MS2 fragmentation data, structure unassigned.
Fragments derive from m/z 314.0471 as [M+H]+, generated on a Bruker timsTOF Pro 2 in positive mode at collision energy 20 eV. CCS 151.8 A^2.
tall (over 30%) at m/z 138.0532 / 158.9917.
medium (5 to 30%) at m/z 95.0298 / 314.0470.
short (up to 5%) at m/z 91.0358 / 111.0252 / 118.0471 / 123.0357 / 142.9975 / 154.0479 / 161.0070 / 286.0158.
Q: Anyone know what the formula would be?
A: C11H11F4NO3S
Q: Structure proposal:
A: O=S(=O)(NC1(C(F)(F)F)CCOC1)c1ccccc1F
